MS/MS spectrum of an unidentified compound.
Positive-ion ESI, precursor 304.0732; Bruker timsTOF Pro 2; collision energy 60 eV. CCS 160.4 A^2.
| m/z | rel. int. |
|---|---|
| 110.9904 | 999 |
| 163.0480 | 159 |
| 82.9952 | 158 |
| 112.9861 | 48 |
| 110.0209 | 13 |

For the [M+H]+ case the neutral comes to 304.0732 - 1.0073 = 303.0659 Da.
56 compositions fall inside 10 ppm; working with C12H12F3N3OS (+2.0 ppm; RDBE 7).
Product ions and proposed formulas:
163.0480 C6H6F3N2+, loss of C6H7NOS
110.9904 C5H3OS+, loss of C7H10F3N3
82.9952 C4H3S+, loss of C8H10F3N3O
Fragment-to-structure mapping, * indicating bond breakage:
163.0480 *Cc1nccn1CC(F)(F)F
110.9904 *C(=O)c1cccs1
82.9952 *c1cccs1
Correct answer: CN(Cc1nccn1CC(F)(F)F)C(=O)c1cccs1 with formula C12H12F3N3OS
